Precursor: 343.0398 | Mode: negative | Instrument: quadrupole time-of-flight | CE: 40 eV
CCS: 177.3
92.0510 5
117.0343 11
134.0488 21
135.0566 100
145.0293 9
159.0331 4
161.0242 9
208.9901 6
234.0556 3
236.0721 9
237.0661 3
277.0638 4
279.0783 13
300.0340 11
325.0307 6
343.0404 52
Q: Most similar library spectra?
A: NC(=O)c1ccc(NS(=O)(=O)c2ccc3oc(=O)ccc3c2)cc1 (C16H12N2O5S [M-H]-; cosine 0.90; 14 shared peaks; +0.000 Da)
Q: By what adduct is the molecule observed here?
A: [M-H]-
Q: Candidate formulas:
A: C10H11F3N2O8 (+0.9 ppm), C16H12N2O5S (+1.1 ppm), C17H14ClN2O2P (-3.1 ppm); 129 CHNOPSFCl formulas within 10 ppm
Q: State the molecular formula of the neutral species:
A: C16H12N2O5S
Q: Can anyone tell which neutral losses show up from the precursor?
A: CHNO (isocyanic acid) to 300.0340
Q: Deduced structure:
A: NC(=O)c1cccc(NS(=O)(=O)c2ccc3oc(=O)ccc3c2)c1
